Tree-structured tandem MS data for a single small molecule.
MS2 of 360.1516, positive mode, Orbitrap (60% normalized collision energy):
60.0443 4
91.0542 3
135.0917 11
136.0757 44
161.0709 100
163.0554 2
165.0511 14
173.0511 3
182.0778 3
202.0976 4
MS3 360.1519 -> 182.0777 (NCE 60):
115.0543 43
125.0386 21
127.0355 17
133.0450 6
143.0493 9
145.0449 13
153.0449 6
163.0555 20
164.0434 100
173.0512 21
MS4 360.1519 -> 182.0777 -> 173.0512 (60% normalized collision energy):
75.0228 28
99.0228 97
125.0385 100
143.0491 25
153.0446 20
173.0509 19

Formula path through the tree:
C19H20F2N3O2+ -(C9H10N2O2)-> C10H10F2N+
- which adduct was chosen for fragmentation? [M+H]+
- MolecularFormula: C19H19F2N3O2
- Please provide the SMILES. O=C(Nc1ccc2c(n1)CCC2)N1CC(O)CC1c1ccc(F)c(F)c1
